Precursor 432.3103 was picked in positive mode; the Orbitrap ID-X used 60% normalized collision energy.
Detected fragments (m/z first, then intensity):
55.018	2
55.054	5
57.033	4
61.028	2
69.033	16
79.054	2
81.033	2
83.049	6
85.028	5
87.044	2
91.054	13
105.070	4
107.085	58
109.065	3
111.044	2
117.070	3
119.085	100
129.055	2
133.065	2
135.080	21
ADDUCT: [M+H-H2O]+
FORMULA: C26H43NO5
FRAGMENTS: 135.080 C9H11O+; 119.085 C9H11+; 107.085 C8H11+; 91.054 C7H7+; 69.033 C4H5O+
